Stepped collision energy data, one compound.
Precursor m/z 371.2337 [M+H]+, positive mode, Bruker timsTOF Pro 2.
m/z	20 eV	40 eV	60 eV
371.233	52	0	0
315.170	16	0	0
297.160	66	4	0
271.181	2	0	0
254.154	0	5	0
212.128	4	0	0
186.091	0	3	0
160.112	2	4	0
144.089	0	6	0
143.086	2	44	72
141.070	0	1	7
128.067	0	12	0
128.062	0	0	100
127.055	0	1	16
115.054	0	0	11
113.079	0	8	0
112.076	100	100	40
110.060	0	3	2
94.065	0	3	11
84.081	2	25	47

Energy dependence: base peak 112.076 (C6H10NO+) at low CE -> 128.062 (C10H8+) at high CE.
Fragments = 315.170 C18H23N2O3+, 297.160 C18H21N2O2+, 143.086 C11H11+, 128.062 C10H8+, 127.055 C10H7+, 115.054 C9H7+, 112.076 C6H10NO+, 94.065 C6H8N+
Formula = C22H30N2O3
Smiles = CC(C)COC(=O)N1CCC(C(=O)N2CC3CCC2c2ccccc23)CC1
